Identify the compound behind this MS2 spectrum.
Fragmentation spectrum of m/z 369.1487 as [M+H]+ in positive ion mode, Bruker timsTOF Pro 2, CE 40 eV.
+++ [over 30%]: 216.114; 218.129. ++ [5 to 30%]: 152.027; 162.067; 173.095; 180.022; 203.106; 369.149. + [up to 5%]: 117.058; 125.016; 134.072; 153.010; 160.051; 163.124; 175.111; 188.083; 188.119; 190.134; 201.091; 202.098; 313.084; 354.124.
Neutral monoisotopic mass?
368.1404
Report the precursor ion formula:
C20H22ClN4O+
So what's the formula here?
C20H21ClN4O
What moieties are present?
amide, benzene ring, pyridine, pyrazole, aryl chloride
Which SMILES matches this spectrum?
Cn1nc(C(C)(C)C)c2cc(C(=O)N3Cc4cccc(Cl)c4C3)cnc21
Known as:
2-{3-tert-butyl-1-methyl-1H-pyrazolo[3,4-b]pyridine-5-carbonyl}-4-chloro-2,3-dihydro-1H-isoindole
